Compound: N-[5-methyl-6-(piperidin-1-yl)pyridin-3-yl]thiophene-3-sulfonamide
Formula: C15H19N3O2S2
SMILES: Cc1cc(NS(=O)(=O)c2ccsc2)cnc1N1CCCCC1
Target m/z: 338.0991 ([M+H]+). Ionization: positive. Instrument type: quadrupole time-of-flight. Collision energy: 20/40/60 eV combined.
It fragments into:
pk 121.0769 6; pk 122.0777 5; pk 148.0881 25; pk 149.0973 4; pk 164.1317 13;
pk 191.1425 33; pk 338.1010 100
